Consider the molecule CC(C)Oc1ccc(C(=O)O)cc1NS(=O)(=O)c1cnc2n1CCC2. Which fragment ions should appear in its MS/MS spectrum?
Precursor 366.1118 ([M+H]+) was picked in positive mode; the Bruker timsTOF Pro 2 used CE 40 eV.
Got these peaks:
+++ (>30%) | 136.0401 [C7H6NO2+], 153.0429, 155.0283 [C6H7N2OS+]
++ (5-30%) | 95.0613 [C5H7N2+], 108.0452 [C6H6NO+], 109.0770 [C6H9N2+], 123.0561, 171.0231, 189.0335, 306.0553 [C13H12N3O4S+]
+ (<5%) | 107.0613 [C6H7N2+], 108.0687 [C6H8N2+]
CCS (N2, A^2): 183.1
